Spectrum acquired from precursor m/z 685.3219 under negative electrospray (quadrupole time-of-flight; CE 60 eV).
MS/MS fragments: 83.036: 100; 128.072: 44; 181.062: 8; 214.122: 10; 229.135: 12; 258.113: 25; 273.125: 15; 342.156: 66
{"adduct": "[2M-H]-", "formula": "C17H21N5O3", "groups": "carboxylic acid, amide, benzene ring, piperidine", "smiles": "Cc1nnnn1C(Cc1ccccc1)C(=O)N1CCCC(C(=O)O)C1"}
